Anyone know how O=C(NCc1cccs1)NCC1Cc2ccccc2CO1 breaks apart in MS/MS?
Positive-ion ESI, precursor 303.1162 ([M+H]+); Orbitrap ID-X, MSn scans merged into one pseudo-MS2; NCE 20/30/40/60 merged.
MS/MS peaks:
43.0179	0.04 = C2H3O+
53.0386	0.08 = C4H5+
77.0385	0.04 = C6H5+
91.0541	0.13 = C7H7+
97.0104	0.27 = C5H5S+
105.0697	0.22 = C8H9+
115.0541	0.10 = C9H7+
117.0698	0.28 = C9H9+
119.0854	0.10 = C9H11+
128.0619	0.11 = C10H8+
129.0697	0.16 = C10H9+
130.0650	0.04 = C9H8N+
146.0963	0.71 = C10H12N+
147.0803	0.07 = C10H11O+
164.1069	1.00 = C10H14NO+
